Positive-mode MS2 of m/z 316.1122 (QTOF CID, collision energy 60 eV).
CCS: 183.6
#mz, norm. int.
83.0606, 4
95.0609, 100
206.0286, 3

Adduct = [M+H]+
Formula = C16H17N3O2S
Smiles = O=C(OCC)c1cc2cc(NCc3nccn3C)ccc2s1
